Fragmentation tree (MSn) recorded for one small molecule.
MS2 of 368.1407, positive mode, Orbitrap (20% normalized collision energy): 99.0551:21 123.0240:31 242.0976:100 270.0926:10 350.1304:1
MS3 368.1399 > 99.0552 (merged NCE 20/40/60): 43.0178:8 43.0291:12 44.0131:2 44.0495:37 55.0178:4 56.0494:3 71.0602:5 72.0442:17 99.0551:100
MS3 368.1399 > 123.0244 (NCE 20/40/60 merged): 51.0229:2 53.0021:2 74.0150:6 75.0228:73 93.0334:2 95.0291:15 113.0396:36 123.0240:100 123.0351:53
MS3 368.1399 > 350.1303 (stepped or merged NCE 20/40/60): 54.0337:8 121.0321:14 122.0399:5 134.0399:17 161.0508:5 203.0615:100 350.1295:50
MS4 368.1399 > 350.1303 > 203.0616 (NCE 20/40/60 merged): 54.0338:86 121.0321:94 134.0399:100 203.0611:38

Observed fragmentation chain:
C20H19FN3O3+ -(C16H12FNO2)-> C4H7N2O+
C20H19FN3O3+ -(C13H15N3O2)-> C7H4FO+
C20H19FN3O3+ -(H2O)-> C20H17FN3O2+
{"adduct": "[M+H]+", "formula": "C20H18FN3O3", "smiles": "c1ccccc1CC(NC(=O)c1ccc(F)cc1)C(=O)Nc1cc(C)on1"}
